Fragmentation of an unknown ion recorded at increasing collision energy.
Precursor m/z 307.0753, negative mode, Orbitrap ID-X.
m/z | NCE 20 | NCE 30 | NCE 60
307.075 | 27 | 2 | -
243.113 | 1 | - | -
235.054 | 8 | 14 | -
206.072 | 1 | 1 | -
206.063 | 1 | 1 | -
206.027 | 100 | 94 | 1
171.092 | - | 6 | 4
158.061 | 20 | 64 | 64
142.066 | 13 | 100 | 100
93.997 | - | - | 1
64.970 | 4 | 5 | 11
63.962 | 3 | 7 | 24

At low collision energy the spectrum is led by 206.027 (C10H8NO2S-); at high energy, 142.066 (C10H8N-) takes over.
adduct: [M-H]-
fragments: 235.054 C11H11N2O2S-, 206.027 C10H8NO2S-, 142.066 C10H8N-, 64.970 HO2S-, 63.962 O2S-
formula: C14H16N2O4S
smiles: Cc1cc(S(=O)(=O)N(C)C(C)C(=O)O)c2ncccc2c1
